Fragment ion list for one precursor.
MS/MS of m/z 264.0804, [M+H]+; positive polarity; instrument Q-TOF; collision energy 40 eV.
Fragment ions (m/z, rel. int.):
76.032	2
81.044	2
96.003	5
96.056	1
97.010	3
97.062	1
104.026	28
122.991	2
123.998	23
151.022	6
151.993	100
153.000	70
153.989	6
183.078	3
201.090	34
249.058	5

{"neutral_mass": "263.0728", "precursor_ion": "C12H14N3O2S+", "formula": "C12H13N3O2S", "groups": "amide; benzene ring; pyrazole", "smiles": "Cc1n[nH]cc1NC(=O)c1ccc(S(C)=O)cc1"}
